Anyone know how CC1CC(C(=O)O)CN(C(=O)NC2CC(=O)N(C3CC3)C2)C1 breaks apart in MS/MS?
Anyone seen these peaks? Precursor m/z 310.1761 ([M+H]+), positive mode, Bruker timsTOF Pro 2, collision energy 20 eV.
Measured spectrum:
mz,intensity
96.0814,8
98.0968,3
124.0761,100
126.0915,3
141.1026,24
142.0869,13
144.1023,11
169.0976,33
170.0816,25
187.1082,46
211.1080,2
292.1657,2
310.1769,45
Collision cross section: 171.6
